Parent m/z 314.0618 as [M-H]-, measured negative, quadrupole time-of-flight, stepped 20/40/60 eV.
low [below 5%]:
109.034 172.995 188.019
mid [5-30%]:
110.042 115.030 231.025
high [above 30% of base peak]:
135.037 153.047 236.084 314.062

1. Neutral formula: C12H14FN3O4S
2. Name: 5-fluoro-2-methanesulfonamido-N-(5-oxopyrrolidin-3-yl)benzamide
3. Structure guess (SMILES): CS(=O)(=O)Nc1ccc(F)cc1C(=O)NC1CNC(=O)C1
